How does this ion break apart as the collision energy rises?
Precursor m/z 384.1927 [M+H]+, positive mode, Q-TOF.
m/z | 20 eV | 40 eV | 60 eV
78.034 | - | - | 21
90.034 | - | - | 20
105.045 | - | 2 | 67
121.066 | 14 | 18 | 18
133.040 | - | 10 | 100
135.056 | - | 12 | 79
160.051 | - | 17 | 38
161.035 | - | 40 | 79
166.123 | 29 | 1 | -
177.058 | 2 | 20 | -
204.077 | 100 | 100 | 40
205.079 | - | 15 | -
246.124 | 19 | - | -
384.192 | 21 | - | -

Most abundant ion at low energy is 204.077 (C10H10N3O2+); at high energy it is 133.040 (C7H5N2O+).
Annotated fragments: 246.124 C13H16N3O2+, 204.077 C10H10N3O2+, 166.123 C10H16NO+, 161.035 C8H5N2O2+, 160.051 C8H6N3O+, 135.056 C7H7N2O+, 133.040 C7H5N2O+, 121.066 C8H9O+
Write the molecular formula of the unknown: C21H25N3O4
Predicted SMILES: C1OCCN(C(=O)c2cc(C)nc3onc(C(C)C)c23)C1c1ccc(CC)o1
